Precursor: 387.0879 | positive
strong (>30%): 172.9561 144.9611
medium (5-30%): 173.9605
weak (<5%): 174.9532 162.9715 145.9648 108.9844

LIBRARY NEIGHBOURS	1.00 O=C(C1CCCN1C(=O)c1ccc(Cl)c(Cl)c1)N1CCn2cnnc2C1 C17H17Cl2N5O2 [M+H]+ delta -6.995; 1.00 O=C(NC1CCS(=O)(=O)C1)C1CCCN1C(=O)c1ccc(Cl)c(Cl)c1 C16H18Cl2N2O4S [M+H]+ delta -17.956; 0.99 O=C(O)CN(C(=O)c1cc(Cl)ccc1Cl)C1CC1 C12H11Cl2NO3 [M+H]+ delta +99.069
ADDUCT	[M+H]+
NEUTRAL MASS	386.0800
CANDIDATE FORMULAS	C17H20Cl2N2O4 (+1.6 ppm), C11H20ClF4N2O4P (+5.4 ppm), C11H17F6N2O4P (-6.2 ppm), C19H8F2N8 (-8.7 ppm); 190 CHNOPSFCl formulas within 10 ppm
FORMULA	C17H20Cl2N2O4
RDBE	8
GROUPS	ester, amide, methoxy, benzene ring, pyrrolidine, aryl chloride
SMILES	COC(=O)C(C)CNC(=O)C1CCCN1C(=O)c1cc(Cl)cc(Cl)c1
INSTRUMENT	Bruker timsTOF Pro 2
COLLISION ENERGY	60 eV
CCS	193.8
